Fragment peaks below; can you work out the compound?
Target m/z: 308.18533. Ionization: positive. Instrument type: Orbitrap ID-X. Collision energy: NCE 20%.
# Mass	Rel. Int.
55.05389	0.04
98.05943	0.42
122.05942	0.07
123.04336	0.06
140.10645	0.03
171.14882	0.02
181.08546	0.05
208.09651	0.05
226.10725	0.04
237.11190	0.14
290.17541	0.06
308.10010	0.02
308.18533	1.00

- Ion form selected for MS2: [M+H]+
- Monoisotopic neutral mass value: 307.1784
- Elemental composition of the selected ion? C17H26NO4+
- Which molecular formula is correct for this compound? C17H25NO4
- RDBE: 6
- Functional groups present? amide; benzene ring; pyrrolidine
- Best-matching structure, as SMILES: CCOc1cc(C(=O)N2CCCC2)cc(OCC)c1OCC
